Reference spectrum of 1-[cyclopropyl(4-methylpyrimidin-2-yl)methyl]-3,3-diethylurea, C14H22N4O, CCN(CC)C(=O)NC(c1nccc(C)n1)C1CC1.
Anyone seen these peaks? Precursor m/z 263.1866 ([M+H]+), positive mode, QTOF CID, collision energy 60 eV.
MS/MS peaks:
91.042 6
104.050 9
131.061 49
132.069 100
145.077 23
147.093 12
CCS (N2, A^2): 161.5
